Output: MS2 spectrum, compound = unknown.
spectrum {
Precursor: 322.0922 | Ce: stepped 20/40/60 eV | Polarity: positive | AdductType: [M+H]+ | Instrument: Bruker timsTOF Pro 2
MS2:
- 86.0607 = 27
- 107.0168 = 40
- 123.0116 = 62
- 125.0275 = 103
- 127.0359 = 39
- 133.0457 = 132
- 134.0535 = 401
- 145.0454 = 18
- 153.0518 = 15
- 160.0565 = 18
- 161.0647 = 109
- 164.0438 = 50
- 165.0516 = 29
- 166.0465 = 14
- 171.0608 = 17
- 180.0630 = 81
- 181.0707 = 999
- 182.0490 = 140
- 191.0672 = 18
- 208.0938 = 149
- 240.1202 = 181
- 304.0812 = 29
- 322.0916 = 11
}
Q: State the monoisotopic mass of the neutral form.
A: 321.0846
Q: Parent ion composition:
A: C13H18F2NO4S+
Q: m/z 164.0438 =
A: C10H6F2+
Q: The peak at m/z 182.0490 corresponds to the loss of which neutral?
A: C8H6F2
Q: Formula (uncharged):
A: C13H17F2NO4S
Q: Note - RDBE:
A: 5
Q: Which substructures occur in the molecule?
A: alcohol; methoxy; sulfonamide; benzene ring; pyrrolidine; aryl fluoride
Q: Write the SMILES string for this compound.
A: COCCS(=O)(=O)N1CC(O)CC1c1cc(F)ccc1F
